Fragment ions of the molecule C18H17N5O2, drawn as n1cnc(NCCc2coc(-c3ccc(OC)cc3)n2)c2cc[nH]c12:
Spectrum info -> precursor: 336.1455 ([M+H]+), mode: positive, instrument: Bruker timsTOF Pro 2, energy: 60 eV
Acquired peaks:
69.034 / 64
77.039 / 89 <C6H5+>
91.029 / 22 <C5H3N2+>
91.042 / 81
91.054 / 30 <C7H7+>
92.026 / 25
107.049 / 56 <C7H7O+>
118.040 / 400 <C6H4N3+>
119.038 / 168
121.065 / 37
130.065 / 20 <C9H8N+>
131.074 / 35 <C9H9N+>
134.060 / 999 <C8H8NO+>
135.045 / 151
147.067 / 157 <C7H7N4+>
159.068 / 55 <C8H7N4+>
174.091 / 35 <C11H12NO+>
Collision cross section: 179.1
